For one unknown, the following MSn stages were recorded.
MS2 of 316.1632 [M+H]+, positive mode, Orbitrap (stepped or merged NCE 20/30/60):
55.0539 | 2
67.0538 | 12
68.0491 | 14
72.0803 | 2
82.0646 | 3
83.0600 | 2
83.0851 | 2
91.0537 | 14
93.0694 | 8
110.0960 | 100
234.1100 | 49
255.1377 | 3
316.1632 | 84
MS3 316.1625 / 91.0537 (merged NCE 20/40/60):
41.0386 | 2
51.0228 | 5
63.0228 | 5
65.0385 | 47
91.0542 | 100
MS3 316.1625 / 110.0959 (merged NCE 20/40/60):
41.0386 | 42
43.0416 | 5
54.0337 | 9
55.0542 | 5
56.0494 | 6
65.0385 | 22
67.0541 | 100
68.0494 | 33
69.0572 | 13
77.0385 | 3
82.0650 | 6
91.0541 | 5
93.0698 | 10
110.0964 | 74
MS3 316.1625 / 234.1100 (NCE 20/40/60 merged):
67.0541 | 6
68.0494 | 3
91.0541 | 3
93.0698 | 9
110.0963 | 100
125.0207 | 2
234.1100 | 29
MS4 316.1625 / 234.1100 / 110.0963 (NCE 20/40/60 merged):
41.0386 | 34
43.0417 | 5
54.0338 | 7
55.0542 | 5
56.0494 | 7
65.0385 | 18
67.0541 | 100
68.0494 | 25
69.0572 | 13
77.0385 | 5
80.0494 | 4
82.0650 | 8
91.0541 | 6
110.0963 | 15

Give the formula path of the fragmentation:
C15H21F3N3O+, minus C8H14F3N3O gives C7H7+
C15H21F3N3O+, minus C8H9F3N2O gives C7H12N+
C15H21F3N3O+, minus C4H6N2 gives C11H15F3NO+, minus C4H3F3O gives C7H12N+
Formula	C15H20F3N3O
Smiles	C(CC(=O)N1C2CCC1CC(n1cc(C)cn1)C2)C(F)(F)F
